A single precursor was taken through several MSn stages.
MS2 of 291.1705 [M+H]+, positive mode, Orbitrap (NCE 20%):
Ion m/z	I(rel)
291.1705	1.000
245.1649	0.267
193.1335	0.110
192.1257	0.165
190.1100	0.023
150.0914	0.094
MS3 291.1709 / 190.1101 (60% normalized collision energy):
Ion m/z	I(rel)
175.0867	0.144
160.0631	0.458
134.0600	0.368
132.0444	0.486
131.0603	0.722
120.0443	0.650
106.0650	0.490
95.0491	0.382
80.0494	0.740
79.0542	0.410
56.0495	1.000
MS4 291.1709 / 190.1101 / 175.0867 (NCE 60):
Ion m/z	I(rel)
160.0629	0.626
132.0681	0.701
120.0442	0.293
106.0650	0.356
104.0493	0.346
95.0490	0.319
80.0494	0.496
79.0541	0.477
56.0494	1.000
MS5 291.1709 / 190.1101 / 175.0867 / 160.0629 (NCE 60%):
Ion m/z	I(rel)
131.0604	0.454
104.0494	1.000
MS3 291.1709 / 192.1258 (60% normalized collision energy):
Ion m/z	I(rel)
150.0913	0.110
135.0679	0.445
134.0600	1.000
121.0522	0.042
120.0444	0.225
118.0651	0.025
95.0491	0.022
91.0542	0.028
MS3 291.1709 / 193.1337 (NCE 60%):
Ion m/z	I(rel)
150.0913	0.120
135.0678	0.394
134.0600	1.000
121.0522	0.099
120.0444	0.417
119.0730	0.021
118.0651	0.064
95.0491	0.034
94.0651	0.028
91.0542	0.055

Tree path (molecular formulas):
C16H23N2O3+, minus C5H9O2 gives C11H14N2O+, minus CH3 gives C10H11N2O+, minus CH3 gives C9H8N2O+
C16H23N2O3+, minus C5H7O2 gives C11H16N2O+
C16H23N2O3+, minus C5H6O2 gives C11H17N2O+
Question: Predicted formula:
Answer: C16H22N2O3
Question: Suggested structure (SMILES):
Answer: COc1ccccc1N1CCN(C(C(=O)O)C2CC2)CC1
